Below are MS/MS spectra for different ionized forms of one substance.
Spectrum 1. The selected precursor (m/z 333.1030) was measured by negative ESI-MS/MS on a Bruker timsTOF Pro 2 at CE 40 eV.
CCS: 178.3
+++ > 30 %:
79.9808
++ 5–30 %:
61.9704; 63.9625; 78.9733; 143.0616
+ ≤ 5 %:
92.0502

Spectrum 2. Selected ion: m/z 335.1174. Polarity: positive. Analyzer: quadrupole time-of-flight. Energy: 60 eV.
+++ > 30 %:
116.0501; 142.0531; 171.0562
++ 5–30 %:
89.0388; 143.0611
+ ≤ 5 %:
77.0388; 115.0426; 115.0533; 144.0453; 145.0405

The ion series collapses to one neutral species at 334.1103 from 333.1030 as [M-H]-, 334.1101 from 335.1174 as [M+H]+.
1. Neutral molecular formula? C15H18N4O3S
2. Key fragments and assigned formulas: from the [M+H]+ precursor, 171.0562 C10H7N2O+; 143.0611 C9H7N2+; 77.0388 C6H5+
3. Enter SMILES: NS(=O)(=O)C1CCCN(C(=O)c2ccn(-c3ccccc3)n2)C1
